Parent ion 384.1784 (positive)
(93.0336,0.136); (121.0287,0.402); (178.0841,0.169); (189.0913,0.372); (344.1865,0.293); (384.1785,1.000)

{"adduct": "[M+Na]+", "candidate_formulas": "C20H27NO5 (+0.7 ppm), C13H30ClF2N5S (+3.7 ppm), C14H29F2NO7 (-5.6 ppm), C14H25F2N7S (+8.7 ppm); 45 CHNOPSFCl formulas within 10 ppm", "formula": "C20H27NO5", "fragments": "344.1865 C20H26NO4+; 189.0913 C12H13O2+; 121.0287 C7H5O2+", "smiles": "O=C(O)CCN(C(=O)c1cccc(OC2CCCC2)c1)C1CCOCC1", "instrument": "Bruker timsTOF Pro 2", "collision_energy": "stepped 20/40/60 eV", "ccs": "203.2"}
